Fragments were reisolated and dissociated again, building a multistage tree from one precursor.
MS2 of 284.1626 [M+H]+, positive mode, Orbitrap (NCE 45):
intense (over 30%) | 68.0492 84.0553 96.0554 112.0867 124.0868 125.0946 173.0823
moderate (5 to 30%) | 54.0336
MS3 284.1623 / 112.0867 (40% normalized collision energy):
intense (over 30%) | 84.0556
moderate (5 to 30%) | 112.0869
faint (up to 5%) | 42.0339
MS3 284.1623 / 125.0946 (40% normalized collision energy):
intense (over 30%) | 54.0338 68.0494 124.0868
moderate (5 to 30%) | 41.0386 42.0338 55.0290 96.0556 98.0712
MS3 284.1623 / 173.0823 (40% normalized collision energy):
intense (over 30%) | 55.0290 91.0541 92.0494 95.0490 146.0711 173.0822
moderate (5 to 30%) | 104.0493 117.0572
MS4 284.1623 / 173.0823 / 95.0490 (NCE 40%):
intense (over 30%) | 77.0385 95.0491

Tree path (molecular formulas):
C14H18N7+, minus C9H8N4 gives C5H10N3+
C14H18N7+, minus C8H7N4 gives C6H11N3+
C14H18N7+, minus C5H9N3 gives C9H9N4+
FORMULA	C14H17N7
SMILES	c1ccccc1-n1ncc(NCc2c(C)nnn2CC)n1
